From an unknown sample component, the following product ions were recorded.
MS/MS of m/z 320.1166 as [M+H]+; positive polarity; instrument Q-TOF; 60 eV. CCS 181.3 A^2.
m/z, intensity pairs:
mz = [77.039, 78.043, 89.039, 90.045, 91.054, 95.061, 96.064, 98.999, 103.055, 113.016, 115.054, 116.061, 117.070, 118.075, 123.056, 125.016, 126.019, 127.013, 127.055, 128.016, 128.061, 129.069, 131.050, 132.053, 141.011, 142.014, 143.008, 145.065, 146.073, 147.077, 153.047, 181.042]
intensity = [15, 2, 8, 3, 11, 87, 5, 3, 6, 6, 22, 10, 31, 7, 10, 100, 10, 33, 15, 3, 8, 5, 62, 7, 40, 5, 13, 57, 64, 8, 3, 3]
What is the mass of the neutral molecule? 319.1088. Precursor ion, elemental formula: C16H19ClN3O2+. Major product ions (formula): 131.050 C9H7O+, 125.016 C7H6Cl+, 95.061 C5H7N2+. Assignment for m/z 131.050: C9H7O+. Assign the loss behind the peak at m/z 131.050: C7H12ClN3O. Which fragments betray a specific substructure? 125.016 = chlorobenzyl, 91.054 = benzyl/tropylium, 77.039 = phenyl. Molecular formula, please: C16H18ClN3O2. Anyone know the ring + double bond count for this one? 9. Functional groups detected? amide, benzene ring, pyrazole, aryl chloride. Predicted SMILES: Cc1cc(CC(=O)NC2CCCOc3cc(Cl)ccc32)n[nH]1.
